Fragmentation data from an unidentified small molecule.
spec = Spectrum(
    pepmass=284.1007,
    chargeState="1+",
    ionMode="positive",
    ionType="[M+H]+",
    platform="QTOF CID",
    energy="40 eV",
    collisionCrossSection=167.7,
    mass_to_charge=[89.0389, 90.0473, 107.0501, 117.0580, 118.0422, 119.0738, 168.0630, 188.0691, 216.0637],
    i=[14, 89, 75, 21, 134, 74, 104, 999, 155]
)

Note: [M+H]+ assumed; M = 284.1007 - 1.0073 = 283.0934 Da.
formula_candidates=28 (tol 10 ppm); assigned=C13H12F3N3O; error=+0.6 ppm; rdbe=8
Reading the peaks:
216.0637 C10H9F3NO+, loss of C3H4N2
188.0691 C9H9F3N+, loss of C4H4N2O
107.0501 C7H7O+, loss of C6H6F3N3
Substructures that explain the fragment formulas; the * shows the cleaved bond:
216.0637 *Cc1ccc(C(=O)NCC(F)(F)F)cc1
107.0501 *C(=O)c1ccc(*)cc1
Which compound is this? 4-[(1H-pyrazol-1-yl)methyl]-N-(2,2,2-trifluoroethyl)benzamide, C13H12F3N3O, SMILES O=C(NCC(F)(F)F)c1ccc(Cn2cccn2)cc1.
Exact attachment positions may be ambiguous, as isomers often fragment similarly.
